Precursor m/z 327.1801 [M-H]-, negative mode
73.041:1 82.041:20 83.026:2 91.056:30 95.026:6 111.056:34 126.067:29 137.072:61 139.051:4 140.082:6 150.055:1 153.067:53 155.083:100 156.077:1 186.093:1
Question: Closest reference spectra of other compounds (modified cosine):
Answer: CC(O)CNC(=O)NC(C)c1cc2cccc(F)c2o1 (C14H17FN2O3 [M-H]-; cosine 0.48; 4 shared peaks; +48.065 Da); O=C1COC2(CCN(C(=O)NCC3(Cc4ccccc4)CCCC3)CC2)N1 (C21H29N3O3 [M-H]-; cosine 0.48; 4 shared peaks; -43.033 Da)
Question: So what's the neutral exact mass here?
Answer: 328.1899
Question: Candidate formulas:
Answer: C21H28OS (+3.9 ppm), C15H31Cl2FN2 (+7.8 ppm), C18H24N4O2 (-7.8 ppm), C9H26FN8O2P (-8.1 ppm); 31 CHNOPSFCl formulas within 10 ppm
Question: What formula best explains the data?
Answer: C18H24N4O2
Question: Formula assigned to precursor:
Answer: C18H23N4O2-
Question: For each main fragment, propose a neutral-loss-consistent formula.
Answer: 153.067 C7H9N2O2-; 137.072 C7H9N2O-; 126.067 C5H8N3O-; 111.056 C5H7N2O-; 91.056 C7H7-
Question: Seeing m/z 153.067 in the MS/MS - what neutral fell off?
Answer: C11H14N2
Question: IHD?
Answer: 9
Question: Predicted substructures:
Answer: amide; alcohol; benzene ring
Question: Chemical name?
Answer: N-(1-cyclopropyl-2-phenylethyl)-2-[4-(2-hydroxypropyl)-1H-1,2,3-triazol-1-yl]acetamide
Question: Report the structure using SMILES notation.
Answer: CC(O)Cc1cn(CC(=O)NC(Cc2ccccc2)C2CC2)nn1
Question: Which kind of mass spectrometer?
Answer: Bruker timsTOF Pro 2
Question: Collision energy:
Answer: 40 eV
Question: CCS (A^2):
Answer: 185.6
